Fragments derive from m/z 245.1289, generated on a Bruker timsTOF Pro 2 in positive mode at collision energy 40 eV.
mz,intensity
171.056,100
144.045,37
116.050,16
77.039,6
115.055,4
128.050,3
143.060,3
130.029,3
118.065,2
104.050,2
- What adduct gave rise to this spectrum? [M+H]+
- What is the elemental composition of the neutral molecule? C14H16N2O2
- Candidate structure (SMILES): CC(C)Cn1ncc(C(=O)O)c1-c1ccccc1
